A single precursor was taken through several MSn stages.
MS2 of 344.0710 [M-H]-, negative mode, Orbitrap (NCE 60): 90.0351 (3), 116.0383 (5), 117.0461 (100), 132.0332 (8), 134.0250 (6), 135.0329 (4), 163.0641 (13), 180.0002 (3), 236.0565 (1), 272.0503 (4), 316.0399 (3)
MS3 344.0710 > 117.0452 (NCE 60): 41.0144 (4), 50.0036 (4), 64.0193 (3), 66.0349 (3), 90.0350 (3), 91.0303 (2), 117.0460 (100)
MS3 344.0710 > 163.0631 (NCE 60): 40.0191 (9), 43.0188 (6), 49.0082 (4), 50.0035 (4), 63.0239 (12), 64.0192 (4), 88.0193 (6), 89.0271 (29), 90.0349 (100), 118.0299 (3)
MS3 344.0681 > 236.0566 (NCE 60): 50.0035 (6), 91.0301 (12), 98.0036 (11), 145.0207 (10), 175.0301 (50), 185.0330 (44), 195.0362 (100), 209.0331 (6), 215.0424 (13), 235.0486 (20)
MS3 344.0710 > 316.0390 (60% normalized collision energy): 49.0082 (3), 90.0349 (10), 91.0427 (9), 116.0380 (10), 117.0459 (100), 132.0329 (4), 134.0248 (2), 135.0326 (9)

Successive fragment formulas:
C16H14N3O4S- -(C9H9NO4S)-> C7H5N2-
C16H14N3O4S- -(C7H5N2O2S)-> C9H9NO2-
C16H14N3O4S- -(C2H4)-> C14H10N3O4S-
1. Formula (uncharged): C16H15N3O4S
2. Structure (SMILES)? CCOC(=O)c1ccc(NS(=O)(=O)c2c[nH]c3ncccc23)cc1
